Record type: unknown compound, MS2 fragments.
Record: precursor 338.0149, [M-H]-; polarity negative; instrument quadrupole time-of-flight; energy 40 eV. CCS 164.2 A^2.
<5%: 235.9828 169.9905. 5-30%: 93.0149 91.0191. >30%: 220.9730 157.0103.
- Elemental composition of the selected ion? C11H10F2NO7S-
- The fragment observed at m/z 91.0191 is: C6H3O-
- Identify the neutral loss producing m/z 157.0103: C4H7NO5S
- Give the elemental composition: C11H11F2NO7S
- Name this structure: (2S,3S)-2-(2,2-difluoro-1,3-dioxaindane-5-sulfonamido)-3-hydroxybutanoic acid
- Which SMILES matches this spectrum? CC(O)C(NS(=O)(=O)c1ccc2c(c1)OC(F)(F)O2)C(=O)O
